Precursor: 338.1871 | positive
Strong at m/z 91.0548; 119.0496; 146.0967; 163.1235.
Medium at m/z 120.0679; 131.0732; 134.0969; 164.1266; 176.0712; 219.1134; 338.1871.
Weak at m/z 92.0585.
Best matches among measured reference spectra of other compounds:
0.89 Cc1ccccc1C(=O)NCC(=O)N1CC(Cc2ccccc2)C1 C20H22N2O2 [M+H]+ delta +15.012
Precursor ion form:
[M+H]+
What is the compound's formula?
C20H23N3O2
Is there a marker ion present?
91.0548 = benzyl/tropylium
Tentative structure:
Cc1ccccc1C(=O)NCC(=O)N1CCN(C)c2ccccc2C1
Annotated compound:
2-methyl-N-[2-(1-methyl-2,3,4,5-tetrahydro-1H-1,4-benzodiazepin-4-yl)-2-oxoethyl]benzamide
Instrument:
Bruker timsTOF Pro 2
Collision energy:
20/40/60 eV combined
Collision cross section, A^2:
178.7
